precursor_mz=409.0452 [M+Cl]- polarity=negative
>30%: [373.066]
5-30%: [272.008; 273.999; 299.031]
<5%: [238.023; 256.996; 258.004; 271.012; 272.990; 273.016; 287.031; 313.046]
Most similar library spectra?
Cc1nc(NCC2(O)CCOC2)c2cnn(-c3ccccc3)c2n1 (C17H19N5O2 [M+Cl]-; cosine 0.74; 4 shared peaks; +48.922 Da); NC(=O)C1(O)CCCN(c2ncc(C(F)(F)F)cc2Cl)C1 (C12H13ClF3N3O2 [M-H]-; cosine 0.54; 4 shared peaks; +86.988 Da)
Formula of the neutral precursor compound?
C15H14ClF3N4O2
Please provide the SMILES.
Cc1[nH]c2c(N3CCOC(CO)C3)c(C#N)c(C(F)(F)F)nc2c1Cl
Instrument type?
Orbitrap ID-X
Energy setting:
stepped or merged NCE 15/20/60
